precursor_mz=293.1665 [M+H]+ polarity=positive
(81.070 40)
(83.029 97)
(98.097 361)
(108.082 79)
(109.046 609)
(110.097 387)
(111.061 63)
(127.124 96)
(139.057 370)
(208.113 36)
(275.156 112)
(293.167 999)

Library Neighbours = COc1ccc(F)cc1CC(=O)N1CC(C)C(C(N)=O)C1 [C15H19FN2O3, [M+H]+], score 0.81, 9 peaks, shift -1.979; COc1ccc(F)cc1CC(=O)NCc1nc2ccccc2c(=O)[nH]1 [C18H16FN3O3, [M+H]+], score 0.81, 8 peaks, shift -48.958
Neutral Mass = 292.1587
Formula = C16H21FN2O2
Fragments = 139.057 C8H8FO+; 110.097 C7H12N+; 109.046 C7H6F+
Diagnostic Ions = 109.046 = fluorobenzyl
Smiles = COc1ccc(F)cc1CC(=O)NC1(C2CCNC2)CC1
Instrument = Bruker timsTOF Pro 2
Collision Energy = 20/40/60 eV combined
Ccs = 167.0
